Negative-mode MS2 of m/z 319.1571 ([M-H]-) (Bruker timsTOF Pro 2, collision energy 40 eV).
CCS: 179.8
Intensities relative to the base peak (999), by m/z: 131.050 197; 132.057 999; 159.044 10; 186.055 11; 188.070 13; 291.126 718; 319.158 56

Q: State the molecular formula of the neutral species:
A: C19H20N4O
Q: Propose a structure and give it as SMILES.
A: Cc1nc2c(C(=O)NCC3(c4ccccc4)CCC3)ccnc2[nH]1
